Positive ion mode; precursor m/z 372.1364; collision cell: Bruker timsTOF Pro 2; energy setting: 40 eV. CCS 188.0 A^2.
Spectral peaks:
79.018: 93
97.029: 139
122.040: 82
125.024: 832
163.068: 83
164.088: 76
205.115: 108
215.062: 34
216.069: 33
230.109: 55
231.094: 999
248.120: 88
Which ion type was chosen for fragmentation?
[M+H]+
Q: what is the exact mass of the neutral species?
371.1281
Which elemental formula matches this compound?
C19H18FN3O4
functional_groups:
carboxylic acid; amide; benzene ring; furan; pyrazole; aryl fluoride
Proposed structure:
CC(C)c1c(C(=O)NCc2ccc(C(=O)O)o2)cnn1-c1ccc(F)cc1
